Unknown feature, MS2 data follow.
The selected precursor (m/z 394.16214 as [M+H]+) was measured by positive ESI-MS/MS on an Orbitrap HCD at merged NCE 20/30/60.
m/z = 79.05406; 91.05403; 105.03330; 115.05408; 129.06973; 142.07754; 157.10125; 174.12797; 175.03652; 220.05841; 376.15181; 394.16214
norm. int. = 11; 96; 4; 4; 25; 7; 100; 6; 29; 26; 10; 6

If [M+H]+ is correct, the neutral compound is 394.16214 - 1.0073 = 393.1549 Da.
Elemental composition C21H22F3NO3 (-0.8 ppm, RDBE 10), picked from 59 formulas within 5 ppm.
Consistent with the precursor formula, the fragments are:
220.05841 C9H9F3NO2+, loss of C12H14O
175.03652 C8H6F3O+, loss of C13H17NO2
157.10125 C12H13+, loss of C9H10F3NO3
129.06973 C10H9+, loss of C11H14F3NO3
91.05403 C7H7+, loss of C14H16F3NO3; benzyl/tropylium
Substructure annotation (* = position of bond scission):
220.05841 *NC(=O)Cc1ccc(OC(F)(F)F)cc1
175.03652 *Cc1ccc(OC(F)(F)F)cc1
157.10125 *C1CCC(*)(c2ccccc2)CC1
91.05403 *Cc1ccc(*)cc1
Taken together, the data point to O=C(Cc1ccc(OC(F)(F)F)cc1)NC1CCC(O)(c2ccccc2)CC1 (C21H22F3NO3).
